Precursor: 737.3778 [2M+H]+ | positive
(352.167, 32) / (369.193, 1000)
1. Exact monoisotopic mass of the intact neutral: 368.1848
2. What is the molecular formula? C20H24N4O3
3. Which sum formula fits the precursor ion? C40H49N8O6+
4. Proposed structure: Cc1ccc(NC(=O)c2cc(C(N)=O)cn2C)cc1C(=O)N1CCCCC1
5. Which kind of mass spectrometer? Bruker timsTOF Pro 2
6. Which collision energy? 20 eV
7. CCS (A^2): 264.7
